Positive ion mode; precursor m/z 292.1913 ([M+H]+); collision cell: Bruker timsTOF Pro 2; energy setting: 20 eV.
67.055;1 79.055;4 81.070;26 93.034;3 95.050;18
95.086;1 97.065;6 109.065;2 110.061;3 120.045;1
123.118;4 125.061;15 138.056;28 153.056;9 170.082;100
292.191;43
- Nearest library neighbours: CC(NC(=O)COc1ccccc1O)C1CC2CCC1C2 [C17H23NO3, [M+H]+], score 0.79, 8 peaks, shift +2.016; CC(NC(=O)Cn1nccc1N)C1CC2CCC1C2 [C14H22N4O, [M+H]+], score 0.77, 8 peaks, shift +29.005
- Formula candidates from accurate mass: C10H25N7OS (-0.4 ppm), C17H25NO3 (+2.0 ppm), C15H27F2NS (+2.7 ppm); 9 CHNOPSFCl formulas within 10 ppm
- Candidate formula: C17H25NO3
- Identify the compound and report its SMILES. COC(=O)C12CC(C(=O)NC(C3CCC3)C3CCC3)(C1)C2
